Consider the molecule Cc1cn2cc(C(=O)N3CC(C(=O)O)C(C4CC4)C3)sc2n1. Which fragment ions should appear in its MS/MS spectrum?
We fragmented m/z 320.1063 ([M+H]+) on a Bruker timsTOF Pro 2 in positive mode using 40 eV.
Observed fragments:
strong	139.033 / 167.028 / 320.107
medium	95.061 / 115.033 / 137.017 / 194.039 / 234.070
CCS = 178.1
